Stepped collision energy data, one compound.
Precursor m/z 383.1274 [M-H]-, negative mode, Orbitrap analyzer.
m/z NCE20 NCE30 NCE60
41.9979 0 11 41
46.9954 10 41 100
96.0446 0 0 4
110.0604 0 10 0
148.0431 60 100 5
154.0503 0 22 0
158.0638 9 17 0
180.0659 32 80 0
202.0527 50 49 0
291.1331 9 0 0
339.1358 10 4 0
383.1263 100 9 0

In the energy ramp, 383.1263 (C17H23N2O6S-) starts as the base peak and 46.9954 (CH3S-) ends as it.
- Give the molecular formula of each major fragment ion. 202.0527 C8H12NO3S-, 180.0659 C9H10NO3-, 158.0638 C7H12NOS-, 154.0503 C7H8NO3-, 148.0431 C5H10NO2S-, 110.0604 C6H8NO-, 46.9954 CH3S-, 41.9979 CNO-
- Determine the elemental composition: C17H24N2O6S
- Please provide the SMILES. COc1ccc(C(=O)NCCC(=O)NC(CCSC)C(=O)O)cc1OC
